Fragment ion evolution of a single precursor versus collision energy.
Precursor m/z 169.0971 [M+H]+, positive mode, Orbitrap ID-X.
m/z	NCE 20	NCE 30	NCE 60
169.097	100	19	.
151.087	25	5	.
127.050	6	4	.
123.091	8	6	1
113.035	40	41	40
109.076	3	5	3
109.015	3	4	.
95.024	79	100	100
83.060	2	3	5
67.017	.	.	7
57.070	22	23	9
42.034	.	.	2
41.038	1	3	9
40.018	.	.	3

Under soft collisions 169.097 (C8H13N2O2+) leads; under hard collisions 95.024 (C4H3N2O+) leads.
FRAGMENTS	151.087 C8H11N2O+; 113.035 C4H5N2O2+; 95.024 C4H3N2O+; 57.070 C4H9+
FORMULA	C8H12N2O2
SMILES	CCC(C)n1ccc(C(=O)O)n1
